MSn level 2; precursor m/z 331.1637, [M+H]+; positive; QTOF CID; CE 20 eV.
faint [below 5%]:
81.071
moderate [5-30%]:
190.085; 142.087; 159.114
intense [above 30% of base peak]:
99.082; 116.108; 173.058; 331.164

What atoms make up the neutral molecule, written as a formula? C16H21F3N2O2. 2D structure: CC(NC(=O)NCC1CCOCC1)c1ccc(C(F)(F)F)cc1.
